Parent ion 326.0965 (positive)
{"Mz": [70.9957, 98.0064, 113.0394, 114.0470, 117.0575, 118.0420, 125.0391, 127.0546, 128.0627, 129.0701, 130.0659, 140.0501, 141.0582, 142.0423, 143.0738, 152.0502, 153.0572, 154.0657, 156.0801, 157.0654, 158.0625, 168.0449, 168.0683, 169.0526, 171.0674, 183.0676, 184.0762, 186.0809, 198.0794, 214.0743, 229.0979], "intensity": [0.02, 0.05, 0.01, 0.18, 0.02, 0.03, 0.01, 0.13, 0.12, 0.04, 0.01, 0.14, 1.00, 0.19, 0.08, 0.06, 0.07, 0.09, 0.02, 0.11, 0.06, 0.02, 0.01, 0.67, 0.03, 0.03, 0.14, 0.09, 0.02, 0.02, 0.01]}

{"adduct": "[M+H]+", "formula": "C17H15N3O2S", "fragments": "169.0526 C11H7NO+; 141.0582 C10H7N+; 140.0501 C10H6N+", "rdbe": "12", "name": "5-(4-methoxyphenyl)-N-[(1,3-thiazol-4-yl)methyl]pyridine-3-carboxamide", "smiles": "COc1ccc(-c2cncc(C(=O)NCc3cscn3)c2)cc1", "instrument": "Bruker timsTOF Pro 2", "collision_energy": "60 eV", "ccs": "184.8"}
